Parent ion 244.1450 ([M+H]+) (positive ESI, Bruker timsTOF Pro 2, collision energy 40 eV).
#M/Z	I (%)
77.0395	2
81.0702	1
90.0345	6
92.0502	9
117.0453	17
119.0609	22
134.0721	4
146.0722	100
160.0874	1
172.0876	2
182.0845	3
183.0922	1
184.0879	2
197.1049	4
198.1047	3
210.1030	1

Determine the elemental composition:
C14H17N3O
Give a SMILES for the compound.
Cc1ccc(C#N)c(N2CCC3(CCOC3)C2)n1
